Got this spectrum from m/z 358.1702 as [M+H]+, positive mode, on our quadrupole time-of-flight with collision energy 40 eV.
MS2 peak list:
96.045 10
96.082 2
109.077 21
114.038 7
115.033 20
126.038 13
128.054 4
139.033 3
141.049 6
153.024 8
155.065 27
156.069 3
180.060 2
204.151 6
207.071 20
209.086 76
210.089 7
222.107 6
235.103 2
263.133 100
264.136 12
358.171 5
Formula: C18H23N5OS
Smiles: c1ccnc(OC2CCN(c3nn4cc(C(C)(C)C)nc4s3)CC2)c1
